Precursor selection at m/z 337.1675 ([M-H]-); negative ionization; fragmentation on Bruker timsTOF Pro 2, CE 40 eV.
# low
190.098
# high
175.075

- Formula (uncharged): C19H22N4O2
- What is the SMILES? Cc1nc2c(c(C)c1CC(=O)NC(C)c1ccccc1)c(=O)[nH]n2C
- Identity: N-(1-phenylethyl)-2-{1,4,6-trimethyl-3-oxo-1H,2H,3H-pyrazolo[3,4-b]pyridin-5-yl}acetamide
